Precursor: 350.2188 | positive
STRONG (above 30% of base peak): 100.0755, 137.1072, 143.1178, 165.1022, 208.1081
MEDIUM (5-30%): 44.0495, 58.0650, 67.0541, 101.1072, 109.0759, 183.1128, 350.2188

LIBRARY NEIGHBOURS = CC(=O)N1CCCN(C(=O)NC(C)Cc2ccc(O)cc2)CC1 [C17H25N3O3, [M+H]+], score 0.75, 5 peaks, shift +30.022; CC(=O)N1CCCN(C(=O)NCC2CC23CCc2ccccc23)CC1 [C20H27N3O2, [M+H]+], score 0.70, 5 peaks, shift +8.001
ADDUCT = [M+H]+
NEUTRAL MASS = 349.2114
FORMULA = C17H27N5O3
FRAGMENTS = 208.1081 C10H14N3O2+; 183.1128 C9H15N2O2+; 165.1022 C9H13N2O+; 143.1178 C7H15N2O+; 137.1072 C8H13N2+; 101.1072 C5H13N2+; 100.0755 C5H10NO+; 58.0650 C3H8N+
GROUPS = amide; urea
SMILES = CCc1n[nH]c(=O)c(CNC(=O)N2CCCN(C(C)=O)CC2)c1CC
INSTRUMENT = Orbitrap ID-X, MSn scans merged into one pseudo-MS2
COLLISION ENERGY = merged NCE 20/30/40/60
